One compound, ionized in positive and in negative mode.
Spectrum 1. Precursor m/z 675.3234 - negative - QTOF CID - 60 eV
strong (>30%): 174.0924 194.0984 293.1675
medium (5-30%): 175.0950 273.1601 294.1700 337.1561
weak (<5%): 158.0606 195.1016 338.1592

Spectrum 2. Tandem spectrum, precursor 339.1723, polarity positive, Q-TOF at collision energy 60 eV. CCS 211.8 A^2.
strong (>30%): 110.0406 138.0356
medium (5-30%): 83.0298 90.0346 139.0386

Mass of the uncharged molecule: 338.1653 from 675.3234 as [2M-H]-, 338.1650 from 339.1723 as [M+H]+.
{"formula": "C17H23FN2O4", "fragments": "from the [M+H]+ precursor, 138.0356 C7H5FNO+, 110.0406 C6H5FN+", "smiles": "CC(C)CC(=O)Nc1ccc(C(=O)NC(C(=O)O)C(C)C)cc1F", "name": "2-{[3-fluoro-4-(3-methylbutanamido)phenyl]formamido}-3-methylbutanoic acid"}
